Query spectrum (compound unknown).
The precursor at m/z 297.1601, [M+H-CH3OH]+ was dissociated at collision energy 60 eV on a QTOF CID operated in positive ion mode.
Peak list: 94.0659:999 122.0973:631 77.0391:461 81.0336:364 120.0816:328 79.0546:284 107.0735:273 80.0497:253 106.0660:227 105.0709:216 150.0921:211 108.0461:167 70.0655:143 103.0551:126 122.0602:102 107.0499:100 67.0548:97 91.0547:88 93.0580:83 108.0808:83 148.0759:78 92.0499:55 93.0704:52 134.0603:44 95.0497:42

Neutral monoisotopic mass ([M+H-CH3OH]+): 297.1601 + 31.0189 = 328.1790 Da
Formula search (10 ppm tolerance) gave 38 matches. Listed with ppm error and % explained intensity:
C19H24N2O3 +1.1 ppm, 100%
C16H25FN2O4 -2.4 ppm, 100%
C14H25ClN6O +3.7 ppm, 100%
C13H25N6O2P +4.2 ppm, 100%
Coverage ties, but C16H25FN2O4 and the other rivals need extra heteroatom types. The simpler C19H24N2O3 is right (+1.1 ppm; RDBE 9).
My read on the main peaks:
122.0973 C8H12N+, loss of C10H9NO2
120.0816 C8H10N+, loss of C10H11NO2
94.0659 C6H8N+, loss of C12H13NO2
81.0336 C5H5O+, loss of C13H16N2O
77.0391 C6H5+, loss of C12H16N2O2; phenyl
Substructures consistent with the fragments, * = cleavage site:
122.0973 *NCCc1ccccc1
120.0816 *NCCc1ccccc1
81.0336 *Cc1ccc(*)o1
77.0391 *c1ccccc1
Note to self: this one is COCc1ccc(C2CCCN2C(=O)NCCc2ccccc2)o1, C19H24N2O3.
